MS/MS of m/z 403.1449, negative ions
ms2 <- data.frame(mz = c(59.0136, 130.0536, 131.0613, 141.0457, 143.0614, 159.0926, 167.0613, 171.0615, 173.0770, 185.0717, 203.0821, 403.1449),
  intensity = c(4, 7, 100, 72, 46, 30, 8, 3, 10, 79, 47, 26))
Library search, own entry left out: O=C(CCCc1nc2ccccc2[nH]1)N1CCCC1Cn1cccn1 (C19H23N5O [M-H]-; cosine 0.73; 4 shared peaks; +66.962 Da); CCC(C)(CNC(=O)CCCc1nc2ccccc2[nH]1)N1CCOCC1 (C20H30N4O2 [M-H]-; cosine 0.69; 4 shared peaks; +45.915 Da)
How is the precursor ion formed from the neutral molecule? [M-H]-
Molecular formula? C24H21FN2O3
Peak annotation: 203.0821 C11H11N2O2-; 185.0717 C11H9N2O-; 173.0770 C12H10F-; 167.0613 C11H7N2-; 159.0926 C10H11N2-; 143.0614 C9H7N2-; 141.0457 C9H5N2-; 131.0613 C8H7N2-
Which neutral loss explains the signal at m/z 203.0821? C13H9FO
What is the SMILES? CC(C(=O)Nc1cc(C#N)ccc1CCCC(=O)O)c1ccc(F)c2ccccc12
Compound: ONO-AE3-208
Instrument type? Orbitrap ID-X, MSn scans merged into one pseudo-MS2
Energy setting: NCE 20/30/40/45/60 merged
